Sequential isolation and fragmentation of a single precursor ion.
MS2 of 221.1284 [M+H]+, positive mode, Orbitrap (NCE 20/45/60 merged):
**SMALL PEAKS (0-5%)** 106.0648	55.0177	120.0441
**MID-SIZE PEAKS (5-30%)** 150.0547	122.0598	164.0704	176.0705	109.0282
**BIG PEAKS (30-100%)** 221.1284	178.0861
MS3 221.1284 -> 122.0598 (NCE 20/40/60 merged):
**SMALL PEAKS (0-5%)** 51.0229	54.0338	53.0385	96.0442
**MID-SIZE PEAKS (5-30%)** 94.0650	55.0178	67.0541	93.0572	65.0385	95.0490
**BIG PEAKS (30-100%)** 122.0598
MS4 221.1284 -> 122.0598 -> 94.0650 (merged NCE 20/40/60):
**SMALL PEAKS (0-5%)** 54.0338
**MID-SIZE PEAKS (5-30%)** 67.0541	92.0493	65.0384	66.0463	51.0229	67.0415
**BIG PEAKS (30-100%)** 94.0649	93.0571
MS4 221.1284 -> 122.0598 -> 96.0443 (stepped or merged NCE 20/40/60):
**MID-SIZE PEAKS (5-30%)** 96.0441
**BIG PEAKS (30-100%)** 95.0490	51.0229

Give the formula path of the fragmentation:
C12H17N2O2+ -(C5H9NO)-> C7H8NO+ -(CO)-> C6H8N+
C12H17N2O2+ -(C5H9NO)-> C7H8NO+ -(C2H2)-> C5H6NO+
{"formula": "C12H16N2O2", "smiles": "c1(N2CCNCC2)cccc2c1OCCO2", "name": "Eltoprazine"}
